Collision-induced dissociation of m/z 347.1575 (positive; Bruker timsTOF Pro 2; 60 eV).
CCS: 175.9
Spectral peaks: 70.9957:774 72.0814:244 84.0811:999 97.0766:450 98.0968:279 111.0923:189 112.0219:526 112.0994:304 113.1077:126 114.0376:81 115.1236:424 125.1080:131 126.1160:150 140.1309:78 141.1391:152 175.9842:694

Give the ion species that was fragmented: [M+H]+. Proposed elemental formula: C14H26N4O2S2. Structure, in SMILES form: CCN1CCN(C(C)CNS(=O)(=O)c2sc(C)nc2C)CC1.
